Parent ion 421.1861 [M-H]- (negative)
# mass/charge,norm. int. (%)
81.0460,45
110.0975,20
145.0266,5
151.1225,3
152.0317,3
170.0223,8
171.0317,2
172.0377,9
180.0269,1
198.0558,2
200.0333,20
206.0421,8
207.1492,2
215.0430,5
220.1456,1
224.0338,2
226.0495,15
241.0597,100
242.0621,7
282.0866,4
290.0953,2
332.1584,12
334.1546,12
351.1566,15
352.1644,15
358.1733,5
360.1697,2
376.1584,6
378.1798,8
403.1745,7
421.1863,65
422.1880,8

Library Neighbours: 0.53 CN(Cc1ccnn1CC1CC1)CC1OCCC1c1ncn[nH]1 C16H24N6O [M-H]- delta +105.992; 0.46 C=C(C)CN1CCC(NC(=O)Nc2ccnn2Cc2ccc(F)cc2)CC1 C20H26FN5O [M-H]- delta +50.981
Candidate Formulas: C16H31FN6O2S2 (0.0 ppm), C21H25F3N4O2 (+1.0 ppm), C24H32F2S2 (+4.8 ppm), C14H28ClFN10S (+10.0 ppm); 136 CHNOPSFCl formulas within 10 ppm
Formula: C21H25F3N4O2
Fragments: 352.1644 C18H21F3N3O-; 334.1546 C18H19F3N3-; 332.1584 C18H20F2N3O-; 241.0597 C11H8F3N2O-; 226.0495 C11H7F3NO-; 200.0333 C9H5F3NO-; 172.0377 C8H5F3N-; 81.0460 C4H5N2-
Smiles: CCC(CC)n1nc(C)cc1C(=O)N1CCNC(=O)C1c1ccc(C(F)(F)F)cc1
Instrument: Bruker timsTOF Pro 2
Collision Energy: 40 eV
Ccs: 194.4
